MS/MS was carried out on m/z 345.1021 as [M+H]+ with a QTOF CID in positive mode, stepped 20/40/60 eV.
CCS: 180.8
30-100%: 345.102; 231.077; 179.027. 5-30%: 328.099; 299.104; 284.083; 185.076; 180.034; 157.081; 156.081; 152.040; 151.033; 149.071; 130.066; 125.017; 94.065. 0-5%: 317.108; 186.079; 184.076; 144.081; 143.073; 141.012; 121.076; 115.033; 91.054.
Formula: C16H16N4O3S
Smiles: Cc1ccc([N+](=O)[O-])c(C)c1NCc1cc(=O)n2c(C)csc2n1
